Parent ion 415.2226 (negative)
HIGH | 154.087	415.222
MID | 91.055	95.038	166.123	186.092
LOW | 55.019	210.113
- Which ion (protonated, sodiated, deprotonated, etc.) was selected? [M-H]-
- Which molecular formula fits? C23H32N2O5
- Assign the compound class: Carboxylic acids and derivatives / Amino acids, peptides, and analogues
- 2D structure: CCOC(=O)C(CCc1ccccc1)NC(C)C(=O)N1C(C(=O)O)CC2CCCC21
- State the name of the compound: Ramipril (Altace)
- Instrument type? Orbitrap ID-X, MSn scans merged into one pseudo-MS2
- CE: stepped or merged NCE 20/30/40/60
